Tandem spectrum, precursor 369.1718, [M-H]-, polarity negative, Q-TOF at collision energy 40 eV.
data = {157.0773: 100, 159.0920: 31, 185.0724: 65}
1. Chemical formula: C23H22N4O
2. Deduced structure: Cc1cccc2[nH]c(CCC(=O)NCc3ccc(-c4ccncc4)cc3)nc12
3. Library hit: 3-(4-methyl-1H-1,3-benzodiazol-2-yl)-N-{[4-(pyridin-4-yl)phenyl]methyl}propanamide
